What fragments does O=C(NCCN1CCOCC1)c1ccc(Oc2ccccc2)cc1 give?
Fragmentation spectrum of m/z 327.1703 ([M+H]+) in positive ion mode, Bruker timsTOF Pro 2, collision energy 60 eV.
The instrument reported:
77.0385 31 <C6H5+>
115.0544 528
121.0284 23 <C7H5O2+>
141.0703 1000 <C11H9+>
168.0579 39 <C12H8O+>
169.0649 69 <C12H9O+>
197.0604 593 <C13H9O2+>
240.1027 29 <C15H14NO2+>
CCS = 185.3
